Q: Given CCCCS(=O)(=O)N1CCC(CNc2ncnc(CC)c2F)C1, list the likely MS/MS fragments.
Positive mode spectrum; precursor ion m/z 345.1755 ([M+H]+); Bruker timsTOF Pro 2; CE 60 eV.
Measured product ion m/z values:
82.066 <4>; 84.081 <3>; 125.051 <24>; 126.059 <100>;
140.062 <9>; 142.078 <39>; 154.078 <17>; 155.087 <27>;
160.088 <2>; 166.079 <6>; 180.094 <5>; 182.109 <28>
